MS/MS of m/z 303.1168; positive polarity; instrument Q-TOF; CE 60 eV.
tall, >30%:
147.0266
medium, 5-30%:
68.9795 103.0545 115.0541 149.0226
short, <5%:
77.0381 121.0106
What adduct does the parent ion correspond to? [M+H]+
Formula: C16H18N2O2S
Structure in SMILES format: CN1CC(C(=O)N(C)Cc2csc3ccccc23)CC1=O
